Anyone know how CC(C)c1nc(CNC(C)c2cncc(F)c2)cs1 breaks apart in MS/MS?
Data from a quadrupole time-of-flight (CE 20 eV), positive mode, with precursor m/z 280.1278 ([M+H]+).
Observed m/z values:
140.054 (100), 280.129 (11), 155.064 (10), 124.056 (8), 157.080 (5), 126.072 (3)
